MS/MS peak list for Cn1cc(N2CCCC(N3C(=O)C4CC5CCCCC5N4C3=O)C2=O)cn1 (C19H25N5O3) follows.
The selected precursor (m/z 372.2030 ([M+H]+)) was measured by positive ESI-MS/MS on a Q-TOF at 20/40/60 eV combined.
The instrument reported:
dominant [over 30%]	150.1032 [C8H12N3+],372.2024 [C19H26N5O3+]
intermediate [5 to 30%]	124.1118 [C8H14N+],129.1025,148.0886 [C8H10N3+],150.0893,160.0865 [C9H10N3+],171.0771,171.0821,203.0900,221.1051 [C10H13N4O2+],221.1106
minor [up to 5%]	130.1013,195.1218 [C9H15N4O+]
Ion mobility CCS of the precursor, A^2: 188.4
